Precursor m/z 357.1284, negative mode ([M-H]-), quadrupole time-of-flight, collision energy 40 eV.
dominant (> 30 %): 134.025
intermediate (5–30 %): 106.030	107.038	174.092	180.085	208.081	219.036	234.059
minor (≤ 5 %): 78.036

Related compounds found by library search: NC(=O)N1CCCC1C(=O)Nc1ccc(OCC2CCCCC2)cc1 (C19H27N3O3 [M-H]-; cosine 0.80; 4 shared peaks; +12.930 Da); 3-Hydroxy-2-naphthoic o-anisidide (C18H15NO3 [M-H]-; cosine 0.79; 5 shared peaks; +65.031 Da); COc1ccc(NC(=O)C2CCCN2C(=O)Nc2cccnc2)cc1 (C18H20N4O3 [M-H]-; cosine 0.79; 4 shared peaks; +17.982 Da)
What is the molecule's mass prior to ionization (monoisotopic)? 358.1351
Candidate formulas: C27H18O (-0.2 ppm), C14H25F3N2OS2 (-1.0 ppm), C19H22N2O3S (+1.6 ppm); 91 CHNOPSFCl formulas within 10 ppm
Which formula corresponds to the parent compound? C19H22N2O3S
What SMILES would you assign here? COc1ccc(NC(=O)CN(C)C(=O)c2csc3c2CCCC3)cc1
